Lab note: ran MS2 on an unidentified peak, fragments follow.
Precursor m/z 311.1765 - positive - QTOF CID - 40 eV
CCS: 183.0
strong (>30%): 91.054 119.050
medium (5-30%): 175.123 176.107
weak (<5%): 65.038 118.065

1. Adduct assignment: [M+H]+
2. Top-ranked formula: C19H22N2O2
3. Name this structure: 3-methyl-N-{1-methyl-2-[(3-methylbenzoyl)amino]ethyl}benzamide
4. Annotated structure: Cc1cccc(C(=O)NCC(C)NC(=O)c2cccc(C)c2)c1
